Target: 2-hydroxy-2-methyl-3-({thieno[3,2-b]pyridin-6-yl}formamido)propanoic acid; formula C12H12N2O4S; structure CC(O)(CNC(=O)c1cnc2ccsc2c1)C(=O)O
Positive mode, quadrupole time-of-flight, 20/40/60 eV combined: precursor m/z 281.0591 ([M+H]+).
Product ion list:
134.0070:13 135.0146:80 162.0024:16 164.0184:6 176.0173:2 180.0126:2 190.0247:2 191.0284:6 192.0369:5 193.0438:4 217.0437:6 219.0599:2 235.0545:100 281.0595:99
